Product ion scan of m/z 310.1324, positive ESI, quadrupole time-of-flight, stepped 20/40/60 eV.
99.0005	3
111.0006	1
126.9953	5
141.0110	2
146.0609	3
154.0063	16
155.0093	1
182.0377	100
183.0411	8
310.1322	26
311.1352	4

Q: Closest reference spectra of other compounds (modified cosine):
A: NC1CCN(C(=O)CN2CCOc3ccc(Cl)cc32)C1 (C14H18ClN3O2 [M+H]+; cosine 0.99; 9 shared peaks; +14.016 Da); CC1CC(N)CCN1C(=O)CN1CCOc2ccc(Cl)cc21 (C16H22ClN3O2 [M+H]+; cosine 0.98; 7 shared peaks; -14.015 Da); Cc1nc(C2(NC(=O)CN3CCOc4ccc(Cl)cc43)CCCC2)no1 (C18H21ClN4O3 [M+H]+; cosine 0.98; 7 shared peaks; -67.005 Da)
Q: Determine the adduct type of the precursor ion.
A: [M+H]+
Q: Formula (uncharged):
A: C15H20ClN3O2
Q: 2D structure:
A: NCC1CCN(C(=O)CN2CCOc3ccc(Cl)cc32)C1
